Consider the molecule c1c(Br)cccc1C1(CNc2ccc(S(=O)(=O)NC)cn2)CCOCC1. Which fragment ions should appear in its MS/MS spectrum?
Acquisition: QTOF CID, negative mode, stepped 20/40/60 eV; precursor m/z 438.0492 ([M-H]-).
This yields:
**INTENSE, above 30% of base peak** 78.919 [Br-], 198.034 [C7H8N3O2S-], 438.049 [C18H21BrN3O3S-]
**MODERATE, 5-30%** 134.073, 239.009 [C11H12BrO-]
**FAINT, below 5%** 105.045 [C6H5N2-]
